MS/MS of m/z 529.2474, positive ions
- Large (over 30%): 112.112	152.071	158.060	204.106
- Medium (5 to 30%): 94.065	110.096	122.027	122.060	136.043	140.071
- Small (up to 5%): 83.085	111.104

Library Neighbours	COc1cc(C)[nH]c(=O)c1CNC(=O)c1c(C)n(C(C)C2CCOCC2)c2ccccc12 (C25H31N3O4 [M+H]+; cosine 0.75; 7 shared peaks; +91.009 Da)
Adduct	[M+H]+
Neutral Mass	528.2406
Candidate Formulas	C30H32F4N2O2 (+0.3 ppm), C27H36N4O5S (-1.0 ppm), C19H40F3N2O9P (-4.2 ppm); 168 CHNOPSFCl formulas within 5 ppm
Formula	C27H36N4O5S
Smiles	CCS(=O)(=O)N1CCC(C(C)n2c(C)c(C(=O)NCc3c(OC)cc(C)[nH]c3=O)c3ccccc32)CC1
Instrument	Orbitrap ID-X
Collision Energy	60% (normalized)
